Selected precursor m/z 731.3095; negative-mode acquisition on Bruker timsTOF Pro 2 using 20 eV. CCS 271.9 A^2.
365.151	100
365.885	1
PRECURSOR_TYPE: [2M-H]-
Which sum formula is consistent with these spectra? C18H23FN2O5
What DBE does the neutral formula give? 8
